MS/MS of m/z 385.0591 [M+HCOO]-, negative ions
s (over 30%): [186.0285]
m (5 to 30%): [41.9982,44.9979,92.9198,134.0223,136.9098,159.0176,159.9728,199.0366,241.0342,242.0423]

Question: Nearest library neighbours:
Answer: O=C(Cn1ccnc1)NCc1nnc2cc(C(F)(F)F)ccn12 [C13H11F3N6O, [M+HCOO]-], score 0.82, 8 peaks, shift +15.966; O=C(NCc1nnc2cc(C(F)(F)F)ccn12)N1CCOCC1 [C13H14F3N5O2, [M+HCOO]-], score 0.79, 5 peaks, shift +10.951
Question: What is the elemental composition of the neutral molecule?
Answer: C14H11F3N4OS
Question: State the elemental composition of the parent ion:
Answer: C15H12F3N4O3S-
Question: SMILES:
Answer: O=C(Cc1ccsc1)NCc1nnc2cc(C(F)(F)F)ccn12
Question: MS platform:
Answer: Orbitrap ID-X
Question: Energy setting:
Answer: 60% (normalized)
